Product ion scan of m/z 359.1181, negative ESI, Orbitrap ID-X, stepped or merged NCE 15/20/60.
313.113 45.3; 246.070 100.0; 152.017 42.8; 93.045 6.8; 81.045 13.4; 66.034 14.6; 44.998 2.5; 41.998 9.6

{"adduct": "[M+HCOO]-", "formula": "C16H18N4OS", "fragments": "313.113 C16H17N4OS-, 246.070 C12H12N3OS-, 81.045 C4H5N2-, 66.034 C4H4N-, 41.998 CNO-", "neutral_losses": "CH2O2 (formic acid from the adduct) to 313.113", "diagnostic_ions": "41.998 = cyanate", "groups": "amide, thiophene, imidazole", "smiles": "C(CNC(=O)CC(c1ccsc1)n1cccc1)c1cnc[nH]1"}
